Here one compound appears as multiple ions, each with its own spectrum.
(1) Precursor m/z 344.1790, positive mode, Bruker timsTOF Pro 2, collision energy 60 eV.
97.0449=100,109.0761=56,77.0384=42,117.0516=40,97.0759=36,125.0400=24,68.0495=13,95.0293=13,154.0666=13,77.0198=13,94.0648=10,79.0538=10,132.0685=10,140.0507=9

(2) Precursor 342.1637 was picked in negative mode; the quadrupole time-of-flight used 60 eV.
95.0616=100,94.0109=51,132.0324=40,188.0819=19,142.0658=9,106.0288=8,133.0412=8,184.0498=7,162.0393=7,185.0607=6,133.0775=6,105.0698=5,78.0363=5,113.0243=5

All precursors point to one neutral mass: 343.1717 from 344.1790 as [M+H]+; 343.1710 from 342.1637 as [M-H]-.
formula	C16H23F2N3O3
fragments	from the [M-H]- precursor, 188.0819 C10H10N3O-, 132.0324 C7H4N2O-, 106.0288 C6H4NO-, 95.0616 C5H7N2-, 94.0109 C2H2F2NO-
name	N-[(2R,3S)-2-(1,3-dimethyl-1H-pyrazol-4-yl)oxolan-3-yl]-2,2-difluoro-2-(1-hydroxycyclopentyl)acetamide
smiles	Cc1nn(C)cc1C1OCCC1NC(=O)C(F)(F)C1(O)CCCC1
